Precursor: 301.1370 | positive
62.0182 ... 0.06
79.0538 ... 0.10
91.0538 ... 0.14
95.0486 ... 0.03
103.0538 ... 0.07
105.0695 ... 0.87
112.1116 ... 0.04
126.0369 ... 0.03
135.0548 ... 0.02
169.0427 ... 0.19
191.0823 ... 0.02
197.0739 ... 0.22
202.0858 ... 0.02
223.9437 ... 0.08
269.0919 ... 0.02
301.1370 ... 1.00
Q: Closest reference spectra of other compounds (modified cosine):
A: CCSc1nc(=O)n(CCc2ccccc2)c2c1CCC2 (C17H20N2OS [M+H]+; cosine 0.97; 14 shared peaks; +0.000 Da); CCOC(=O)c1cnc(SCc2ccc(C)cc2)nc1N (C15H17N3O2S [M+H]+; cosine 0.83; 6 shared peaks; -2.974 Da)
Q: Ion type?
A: [M+H]+
Q: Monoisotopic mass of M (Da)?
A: 300.1296
Q: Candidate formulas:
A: C17H20N2OS (+0.3 ppm), C12H23F2O4P (-1.6 ppm), C7H18F2N8OS (+1.6 ppm), C15H22FO3P (+2.2 ppm), C12H20F4N2S (+4.6 ppm); 15 CHNOPSFCl formulas within 5 ppm
Q: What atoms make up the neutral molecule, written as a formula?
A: C17H20N2OS
Q: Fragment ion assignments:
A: 79.0538 C6H7+
Q: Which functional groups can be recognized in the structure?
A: amide, benzene ring, thiazole
Q: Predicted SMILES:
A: Cc1nc(-c2ccc(C(=O)NC3CCCCC3)cc2)cs1
Q: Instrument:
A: Orbitrap ID-X
Q: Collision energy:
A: merged NCE 20/45/60
